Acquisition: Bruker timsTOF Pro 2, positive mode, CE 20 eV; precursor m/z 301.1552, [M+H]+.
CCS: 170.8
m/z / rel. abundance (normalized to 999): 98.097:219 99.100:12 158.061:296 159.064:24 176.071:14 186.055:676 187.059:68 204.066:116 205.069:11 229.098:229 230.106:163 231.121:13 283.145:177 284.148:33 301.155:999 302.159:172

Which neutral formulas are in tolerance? C17H20N2O3 (+1.8 ppm), C14H21FN2O4 (-2.0 ppm), C11H21N6O2P (+5.2 ppm); 33 CHNOPSFCl formulas within 10 ppm. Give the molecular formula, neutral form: C17H20N2O3. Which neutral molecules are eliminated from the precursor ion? H2O (water) to 283.145. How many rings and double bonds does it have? 9. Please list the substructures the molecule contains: amide, methoxy, benzene ring, pyridine, morpholine. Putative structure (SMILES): COc1nc(C(=O)N2CCOC(C)(C)C2)cc2ccccc12. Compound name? 3-(2,2-dimethylmorpholine-4-carbonyl)-1-methoxyisoquinoline.
